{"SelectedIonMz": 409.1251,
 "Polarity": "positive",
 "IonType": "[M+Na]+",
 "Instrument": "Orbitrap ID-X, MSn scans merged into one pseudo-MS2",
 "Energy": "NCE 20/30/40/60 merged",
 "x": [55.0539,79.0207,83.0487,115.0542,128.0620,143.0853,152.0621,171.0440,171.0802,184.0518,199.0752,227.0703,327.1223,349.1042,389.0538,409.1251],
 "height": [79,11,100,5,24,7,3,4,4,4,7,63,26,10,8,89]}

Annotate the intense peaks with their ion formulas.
349.1042 C19H18NaO5+; 327.1223 C19H19O5+; 227.0703 C14H11O3+; 199.0752 C13H11O2+; 171.0440 C11H7O2+; 115.0542 C9H7+; 83.0487 C5H7O+; 55.0539 C4H7+
Provide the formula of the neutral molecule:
C21H22O7
What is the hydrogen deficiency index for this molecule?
11
Which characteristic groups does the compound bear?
ester; benzene ring
What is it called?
DL-Praeruptorin A
Structure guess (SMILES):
CC=C(C)C(=O)OC1C(OC(C)=O)c2c(ccc3ccc(=O)oc23)OC1(C)C
